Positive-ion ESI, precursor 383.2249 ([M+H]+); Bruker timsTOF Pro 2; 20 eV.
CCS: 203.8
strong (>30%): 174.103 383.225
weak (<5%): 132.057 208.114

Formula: C22H27FN4O
Groups: tertiary amine, benzene ring, pyridine, piperidine, pyrazole, aryl fluoride
Smiles: CC(C)n1ncc2cc(CN3CCC(OCc4ccc(F)cc4)CC3)cnc21
